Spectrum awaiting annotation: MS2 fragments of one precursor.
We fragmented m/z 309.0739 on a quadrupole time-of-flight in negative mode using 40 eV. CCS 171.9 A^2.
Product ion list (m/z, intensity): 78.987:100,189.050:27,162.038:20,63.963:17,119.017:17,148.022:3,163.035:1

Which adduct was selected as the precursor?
[M-H]-
Theoretical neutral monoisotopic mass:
310.0810
Precursor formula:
C14H17N2O2S2-
What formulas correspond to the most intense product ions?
189.050 C10H9N2S-, 162.038 C9H8NS-, 148.022 C8H6NS-, 119.017 C4H7O2S-, 78.987 CH3O2S-, 63.963 O2S-
Peak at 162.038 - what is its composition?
C9H8NS-
Loss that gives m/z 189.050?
C4H8O2S
Proposed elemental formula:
C14H18N2O2S2
Rings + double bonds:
7
Functional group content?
aniline nitrogen, benzene ring, thiazole
Deduced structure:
Cc1ccc2sc(NC(C)C3(S(C)(=O)=O)CC3)nc2c1
